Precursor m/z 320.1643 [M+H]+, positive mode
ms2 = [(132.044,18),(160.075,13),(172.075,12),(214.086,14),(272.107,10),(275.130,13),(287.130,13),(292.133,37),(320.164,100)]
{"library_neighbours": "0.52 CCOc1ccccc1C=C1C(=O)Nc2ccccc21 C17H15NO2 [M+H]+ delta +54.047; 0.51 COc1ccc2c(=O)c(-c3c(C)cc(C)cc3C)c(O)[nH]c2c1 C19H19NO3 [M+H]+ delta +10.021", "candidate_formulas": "C13H22F5NO2 (-0.1 ppm), C21H21NO2 (-0.6 ppm), C12H23FN5O2P (-1.0 ppm), C8H20F3N7O3 (-3.0 ppm), C14H18FN7O (+4.2 ppm); 16 CHNOPSFCl formulas within 5 ppm", "formula": "C21H21NO2", "rdbe": "12", "groups": "benzene ring; pyridine", "smiles": "Cc1cc(C)c(-c2c(O)c3cccc4c3n(c2=O)CCC4)c(C)c1", "name": "7-hydroxy-6-mesityl-2,3-dihydro-1H,5H-pyrido[3,2,1-ij]quinolin-5-one", "instrument": "Orbitrap ID-X", "collision_energy": "NCE 60"}
